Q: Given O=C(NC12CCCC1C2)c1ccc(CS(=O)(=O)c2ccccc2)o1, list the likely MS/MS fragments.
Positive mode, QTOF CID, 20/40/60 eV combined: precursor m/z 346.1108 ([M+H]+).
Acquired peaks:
- Strong [>30%]: 249.0221	176.1078
- Medium [5-30%]: 346.1121	205.1107	204.1028	135.0811	125.0065	124.0400	121.0655	108.0214	95.0501	80.0267
